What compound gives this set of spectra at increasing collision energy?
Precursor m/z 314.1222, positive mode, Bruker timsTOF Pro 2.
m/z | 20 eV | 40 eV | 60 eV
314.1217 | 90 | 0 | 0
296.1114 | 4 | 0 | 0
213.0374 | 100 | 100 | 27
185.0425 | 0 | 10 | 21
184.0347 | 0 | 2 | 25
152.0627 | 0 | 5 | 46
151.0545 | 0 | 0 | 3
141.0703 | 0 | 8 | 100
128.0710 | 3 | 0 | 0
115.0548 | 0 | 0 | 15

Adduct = [M+H]+
Fragments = 213.0374 C13H9OS+, 185.0425 C12H9S+, 184.0347 C12H8S+
Formula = C18H19NO2S
Smiles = O=C(c1cc2c(s1)-c1ccccc1CC2)N1CCC(O)CC1
